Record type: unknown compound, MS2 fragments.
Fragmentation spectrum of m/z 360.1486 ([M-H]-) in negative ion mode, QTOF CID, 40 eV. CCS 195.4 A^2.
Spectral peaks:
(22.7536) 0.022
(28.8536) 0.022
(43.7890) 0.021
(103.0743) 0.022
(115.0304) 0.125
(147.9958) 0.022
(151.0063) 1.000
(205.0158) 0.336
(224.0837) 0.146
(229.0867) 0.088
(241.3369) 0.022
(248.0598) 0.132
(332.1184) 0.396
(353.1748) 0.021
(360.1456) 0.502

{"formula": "C19H24ClN3O2", "smiles": "N#Cc1ccc(NC(=O)CCN2CCOCC(C3CCC3)C2)cc1Cl"}
